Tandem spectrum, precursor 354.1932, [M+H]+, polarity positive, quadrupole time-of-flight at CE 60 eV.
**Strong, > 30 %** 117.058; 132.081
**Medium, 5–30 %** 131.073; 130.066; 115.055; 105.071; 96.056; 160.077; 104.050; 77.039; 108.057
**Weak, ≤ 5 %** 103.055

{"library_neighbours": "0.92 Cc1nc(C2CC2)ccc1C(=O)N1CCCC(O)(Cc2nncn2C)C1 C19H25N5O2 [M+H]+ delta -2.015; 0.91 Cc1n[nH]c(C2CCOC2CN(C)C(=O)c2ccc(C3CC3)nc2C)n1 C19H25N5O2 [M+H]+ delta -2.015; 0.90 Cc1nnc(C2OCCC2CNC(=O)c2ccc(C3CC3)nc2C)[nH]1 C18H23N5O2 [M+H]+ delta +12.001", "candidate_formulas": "C16H24FN5O3 (-1.1 ppm), C19H23N5O2 (+2.1 ppm), C17H28N3O3P (-2.6 ppm), C24H23N3 (-9.3 ppm); 34 CHNOPSFCl formulas within 10 ppm", "formula": "C19H23N5O2", "fragments": "132.081 C9H10N+; 131.073 C9H9N+; 130.066 C9H8N+; 117.058 C8H7N+; 115.055 C9H7+", "rdbe": "11", "smiles": "Cc1nc(C2CC2)ccc1C(=O)NC1CCOCC1Nc1ccncn1"}
